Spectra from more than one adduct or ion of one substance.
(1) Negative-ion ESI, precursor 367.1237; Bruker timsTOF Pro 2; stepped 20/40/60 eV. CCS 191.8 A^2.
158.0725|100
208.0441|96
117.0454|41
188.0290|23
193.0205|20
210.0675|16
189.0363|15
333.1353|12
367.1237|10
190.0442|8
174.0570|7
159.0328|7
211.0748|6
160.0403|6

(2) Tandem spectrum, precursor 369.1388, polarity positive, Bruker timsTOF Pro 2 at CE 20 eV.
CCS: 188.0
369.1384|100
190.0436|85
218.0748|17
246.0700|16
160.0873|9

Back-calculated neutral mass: 368.1310 from 367.1237 as [M-H]-, 368.1315 from 369.1388 as [M+H]+.
Top-ranked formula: C19H20N4O2S
Assign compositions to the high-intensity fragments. from the [M-H]- precursor, 208.0441 C10H10NO2S-; 190.0442 C9H8N3S-; 188.0290 C9H6N3S-; 160.0403 C9H6NO2-; 158.0725 C9H8N3-
Enter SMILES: n1c(CSC(C)C(=O)Nc2ccc(OC)cc2)nc2ccccc2c1N
